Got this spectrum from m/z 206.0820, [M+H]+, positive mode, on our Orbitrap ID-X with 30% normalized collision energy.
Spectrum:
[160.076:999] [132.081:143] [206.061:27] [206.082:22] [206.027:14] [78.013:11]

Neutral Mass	205.0739
Formula	C11H11NO3
Fragments	160.076 C10H10NO+, 132.081 C9H10N+
Groups	carboxylic acid, lactam, benzene ring
Smiles	CN1C(=O)CC(C(=O)O)c2ccccc21
